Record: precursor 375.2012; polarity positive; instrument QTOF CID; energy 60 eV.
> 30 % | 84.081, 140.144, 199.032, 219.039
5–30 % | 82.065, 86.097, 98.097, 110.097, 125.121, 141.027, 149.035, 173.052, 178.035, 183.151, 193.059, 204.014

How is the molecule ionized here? [M+H]+
exact_mass_neutral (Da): 374.1930
Which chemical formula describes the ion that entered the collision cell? C17H26F3N4O2+
Determine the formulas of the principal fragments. 199.032 C8H5F2N2O2+, 140.144 C9H18N+, 84.081 C5H10N+
Which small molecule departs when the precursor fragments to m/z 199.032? C9H21FN2
Which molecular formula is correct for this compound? C17H25F3N4O2
Translate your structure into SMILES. COc1cc(C(F)(F)F)ncc1NC(=O)NC1CCN(CC(C)C)CC1
